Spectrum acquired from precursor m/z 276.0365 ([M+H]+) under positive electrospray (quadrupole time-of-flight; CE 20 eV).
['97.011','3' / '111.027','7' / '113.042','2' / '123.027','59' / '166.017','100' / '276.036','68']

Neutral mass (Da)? 275.0284
Based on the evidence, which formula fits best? C13H10ClN3S
Substructures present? nitrile; pyridine; thiophene; aryl chloride
Predicted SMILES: N#Cc1cnc(N2CCc3sccc3C2)c(Cl)c1
